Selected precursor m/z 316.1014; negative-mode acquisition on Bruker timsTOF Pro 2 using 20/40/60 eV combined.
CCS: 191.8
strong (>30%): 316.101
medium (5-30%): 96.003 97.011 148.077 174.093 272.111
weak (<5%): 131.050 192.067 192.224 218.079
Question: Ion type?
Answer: [M-H]-
Question: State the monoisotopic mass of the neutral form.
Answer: 317.1086
Question: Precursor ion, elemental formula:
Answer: C17H18NO3S-
Question: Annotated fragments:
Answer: 272.111 C16H18NOS-, 148.077 C9H10NO-, 97.011 C5H5S-
Question: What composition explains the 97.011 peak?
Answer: C5H5S-
Question: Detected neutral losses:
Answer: CO2 (carbon dioxide) to 272.111
Question: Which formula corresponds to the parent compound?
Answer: C17H19NO3S
Question: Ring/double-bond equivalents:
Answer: 9
Question: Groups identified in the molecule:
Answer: carboxylic acid, amide, benzene ring, thiophene
Question: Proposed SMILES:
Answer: CC(Cc1cccs1)NC(=O)CCc1ccc(C(=O)O)cc1
